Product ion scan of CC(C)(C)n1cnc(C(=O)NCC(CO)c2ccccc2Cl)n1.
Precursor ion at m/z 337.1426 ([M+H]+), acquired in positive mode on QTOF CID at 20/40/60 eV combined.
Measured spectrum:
strong (>30%): 281.080 [C12H14ClN4O2+] 151.031 [C9H8Cl+] 263.070 [C12H12ClN4O+] 125.016 [C7H6Cl+] 96.020 [C3H2N3O+] 116.062 [C9H8+] 115.055 [C9H7+]
medium (5-30%): 125.046 [C4H5N4O+] 337.143 [C16H22ClN4O2+] 113.046 [C3H5N4O+] 168.058 [C9H11ClN+]
weak (<5%): 89.039 [C7H5+] 69.009 319.132 [C16H20ClN4O+] 99.000
